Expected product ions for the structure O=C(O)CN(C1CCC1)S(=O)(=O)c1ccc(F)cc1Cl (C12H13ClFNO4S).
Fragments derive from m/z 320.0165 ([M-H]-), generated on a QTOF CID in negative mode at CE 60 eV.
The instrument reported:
>30%: 111.025	134.041	198.005 [C8H5FNO2S-]
5-30%: 63.962 [O2S-]	64.969 [HO2S-]	98.931	119.028	128.993
Ion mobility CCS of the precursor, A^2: 234.2
